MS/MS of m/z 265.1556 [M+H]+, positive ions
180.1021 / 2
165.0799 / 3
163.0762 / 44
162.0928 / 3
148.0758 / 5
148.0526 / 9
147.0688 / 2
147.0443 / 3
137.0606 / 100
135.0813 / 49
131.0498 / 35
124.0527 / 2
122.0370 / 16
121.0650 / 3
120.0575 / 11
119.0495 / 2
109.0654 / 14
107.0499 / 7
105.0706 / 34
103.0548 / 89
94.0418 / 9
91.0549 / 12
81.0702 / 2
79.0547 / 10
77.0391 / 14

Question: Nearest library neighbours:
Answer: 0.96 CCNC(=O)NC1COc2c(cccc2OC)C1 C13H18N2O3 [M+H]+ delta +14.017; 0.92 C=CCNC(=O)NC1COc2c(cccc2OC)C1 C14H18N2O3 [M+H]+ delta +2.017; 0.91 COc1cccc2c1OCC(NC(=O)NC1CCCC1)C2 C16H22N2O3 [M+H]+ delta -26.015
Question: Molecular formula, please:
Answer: C14H20N2O3
Question: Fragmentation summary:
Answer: 163.0762 C10H11O2+, 137.0606 C8H9O2+, 135.0813 C9H11O+, 131.0498 C9H7O+, 103.0548 C8H7+
Question: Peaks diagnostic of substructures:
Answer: 91.0549 = benzyl/tropylium, 77.0391 = phenyl
Question: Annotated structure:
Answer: COc1cccc2c1OCC(NC(=O)NC(C)C)C2
Question: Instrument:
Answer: Bruker timsTOF Pro 2
Question: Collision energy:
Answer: 40 eV
Question: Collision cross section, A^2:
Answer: 162.8
